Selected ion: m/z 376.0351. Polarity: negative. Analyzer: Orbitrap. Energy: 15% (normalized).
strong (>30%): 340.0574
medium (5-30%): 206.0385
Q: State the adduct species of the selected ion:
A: [M+Cl]-
Q: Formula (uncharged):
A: C17H15N3OS2
Q: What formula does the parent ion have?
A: C17H15ClN3OS2-
Q: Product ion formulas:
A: 340.0574 C17H14N3OS2-
Q: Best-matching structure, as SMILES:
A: s1c(NCC(C)(O)c2cc3ccccc3s2)nc2cnccc12
